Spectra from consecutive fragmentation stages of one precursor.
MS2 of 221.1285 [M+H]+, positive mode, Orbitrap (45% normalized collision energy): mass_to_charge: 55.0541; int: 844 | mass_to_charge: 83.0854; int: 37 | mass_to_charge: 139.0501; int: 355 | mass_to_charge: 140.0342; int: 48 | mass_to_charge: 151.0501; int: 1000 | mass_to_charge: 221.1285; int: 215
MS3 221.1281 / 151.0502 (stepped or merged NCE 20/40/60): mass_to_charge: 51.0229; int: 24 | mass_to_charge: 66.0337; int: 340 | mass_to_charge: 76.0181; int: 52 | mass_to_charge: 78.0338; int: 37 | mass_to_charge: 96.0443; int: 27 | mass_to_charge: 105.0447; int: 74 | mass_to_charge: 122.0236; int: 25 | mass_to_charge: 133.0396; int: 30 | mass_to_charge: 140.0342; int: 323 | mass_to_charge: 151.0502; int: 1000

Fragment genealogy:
C12H17N2O2+, minus C5H10 gives C7H7N2O2+
{"formula": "C12H16N2O2", "smiles": "CC1CCCCN1c1cc(C(=O)O)ccn1"}
